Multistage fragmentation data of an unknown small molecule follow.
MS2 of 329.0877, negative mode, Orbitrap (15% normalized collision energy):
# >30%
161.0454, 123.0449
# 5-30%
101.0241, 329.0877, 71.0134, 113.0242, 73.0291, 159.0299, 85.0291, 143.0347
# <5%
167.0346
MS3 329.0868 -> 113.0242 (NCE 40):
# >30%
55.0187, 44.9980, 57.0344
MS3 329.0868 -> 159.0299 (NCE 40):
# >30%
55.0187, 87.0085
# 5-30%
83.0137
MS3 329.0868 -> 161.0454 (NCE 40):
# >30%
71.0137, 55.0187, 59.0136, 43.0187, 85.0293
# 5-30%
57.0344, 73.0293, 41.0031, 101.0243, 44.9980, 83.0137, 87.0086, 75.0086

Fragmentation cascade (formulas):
C14H17O9- -(C9H12O6)-> C5H5O3-
C14H17O9- -(C8H10O4)-> C6H7O5-
C14H17O9- -(C8H8O4)-> C6H9O5-
Adduct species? [M-H]-
Top-ranked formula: C14H18O9
Ontology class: Organic oxygen compounds > Organooxygen compounds > Carbohydrates and carbohydrate conjugates
Compound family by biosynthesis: Shikimates and Phenylpropanoids > Phenolic acids (C6-C1) > Simple phenolic acids
Structure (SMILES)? O=C(O)Cc1cc(O)ccc1OC1OC(CO)C(O)C(O)C1O
Molecule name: Phaseoloidin
Known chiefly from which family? Fabaceae
